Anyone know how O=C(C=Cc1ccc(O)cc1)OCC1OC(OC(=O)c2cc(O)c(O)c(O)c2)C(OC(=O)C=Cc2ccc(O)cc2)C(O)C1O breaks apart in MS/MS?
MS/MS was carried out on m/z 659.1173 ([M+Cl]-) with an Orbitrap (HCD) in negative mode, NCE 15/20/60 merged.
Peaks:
strong (>30%): 125.0243 [C6H5O3-] 145.0294 [C9H5O2-] 169.0142 [C7H5O5-]
medium (5-30%): 71.0135 [C3H3O2-] 117.0345 [C8H5O-] 119.0501 [C8H7O-] 123.0086 [C6H3O3-] 124.0165 [C6H4O3-] 151.0035 [C7H3O4-] 163.0400 [C9H7O3-] 168.0064 [C7H4O5-] 187.0397 [C11H7O3-] 211.0247 [C9H7O6-] 313.0562 [C13H13O9-] 459.0917 623.1393 [C31H27O14-]
